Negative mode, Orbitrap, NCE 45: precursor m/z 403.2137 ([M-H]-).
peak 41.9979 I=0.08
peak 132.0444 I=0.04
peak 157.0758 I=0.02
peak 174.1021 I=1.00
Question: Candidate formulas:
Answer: C24H28N4O2 (-0.6 ppm), C17H28N10S (-2.3 ppm), C19H28F4N4O (+2.6 ppm); 37 CHNOPSFCl formulas within 5 ppm
Question: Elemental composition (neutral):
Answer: C24H28N4O2
Question: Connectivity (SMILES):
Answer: CC(C)CC(C(=O)NCCCc1nc2ccccc2[nH]1)N1Cc2ccccc2C1=O
